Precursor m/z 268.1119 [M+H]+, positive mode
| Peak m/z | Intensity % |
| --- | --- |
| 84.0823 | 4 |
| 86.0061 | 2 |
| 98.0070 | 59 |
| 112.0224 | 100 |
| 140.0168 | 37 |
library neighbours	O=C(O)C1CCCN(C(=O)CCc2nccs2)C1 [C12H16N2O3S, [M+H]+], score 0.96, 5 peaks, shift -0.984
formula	C12H17N3O2S
fragments	140.0168 C6H6NOS+; 112.0224 C5H6NS+; 98.0070 C4H4NS+
diagnostic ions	84.0823 = tetrahydropyridinium (piperidine type)
smiles	NC(=O)C1CCCCN1C(=O)CCc1nccs1
name	1-[3-(1,3-thiazol-2-yl)propanoyl]piperidine-2-carboxamide
instrument	Bruker timsTOF Pro 2
collision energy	60 eV
ccs	155.6
